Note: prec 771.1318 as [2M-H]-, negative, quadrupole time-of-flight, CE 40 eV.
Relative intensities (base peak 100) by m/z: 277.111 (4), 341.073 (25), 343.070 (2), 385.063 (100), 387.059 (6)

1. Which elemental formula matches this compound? C16H19ClN2O5S
2. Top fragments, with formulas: 341.073 C15H18ClN2O3S-
3. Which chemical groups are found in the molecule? carboxylic acid; amide; sulfonamide; benzene ring; piperidine; aryl chloride
4. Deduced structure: O=C(O)C1CCCN(S(=O)(=O)C2CN(C(=O)c3cccc(Cl)c3)C2)C1
5. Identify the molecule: 1-{[1-(3-chlorobenzoyl)azetidin-3-yl]sulfonyl}piperidine-3-carboxylic acid
